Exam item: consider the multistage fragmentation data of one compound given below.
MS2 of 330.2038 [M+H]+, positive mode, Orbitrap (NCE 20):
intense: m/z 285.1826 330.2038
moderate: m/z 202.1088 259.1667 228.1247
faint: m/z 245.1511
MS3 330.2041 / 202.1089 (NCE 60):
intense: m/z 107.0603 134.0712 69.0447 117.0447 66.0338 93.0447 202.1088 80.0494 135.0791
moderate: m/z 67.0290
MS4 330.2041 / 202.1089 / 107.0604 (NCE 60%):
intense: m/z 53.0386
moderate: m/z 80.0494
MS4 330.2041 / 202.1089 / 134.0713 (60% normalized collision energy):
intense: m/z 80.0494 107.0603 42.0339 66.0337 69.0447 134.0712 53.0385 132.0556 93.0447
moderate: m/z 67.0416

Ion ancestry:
C16H24N7O+, minus C6H12N2O gives C10H12N5+, minus C4H5N3 gives C6H7N2+
C16H24N7O+, minus C6H12N2O gives C10H12N5+, minus C3H4N2 gives C7H8N3+
Formula: C16H23N7O
Smiles: Cc1cc(-n2cccn2)nc(N2CCN(C(C)(C)C(N)=O)CC2)n1
